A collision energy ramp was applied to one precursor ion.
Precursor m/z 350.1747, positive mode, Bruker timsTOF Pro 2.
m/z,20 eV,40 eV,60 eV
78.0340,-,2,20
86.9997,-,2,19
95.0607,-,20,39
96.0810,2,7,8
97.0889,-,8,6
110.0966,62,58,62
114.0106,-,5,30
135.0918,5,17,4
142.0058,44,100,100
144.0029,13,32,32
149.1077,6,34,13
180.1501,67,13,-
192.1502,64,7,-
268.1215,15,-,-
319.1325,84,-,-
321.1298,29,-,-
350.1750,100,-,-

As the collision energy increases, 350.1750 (C17H25ClN5O+) gives way to 142.0058 (C6H5ClNO+) as the dominant ion.
Adduct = [M+H]+
Fragments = 319.1325 C16H20ClN4O+, 268.1215 C13H19ClN3O+, 192.1502 C11H18N3+, 180.1501 C10H18N3+, 149.1077 C9H13N2+, 142.0058 C6H5ClNO+, 135.0918 C8H11N2+, 114.0106 C5H5ClN+
Formula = C17H24ClN5O
Smiles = CN1CCCC(CNC(=O)c2cc(Cl)cn2C)C1c1ccnn1C
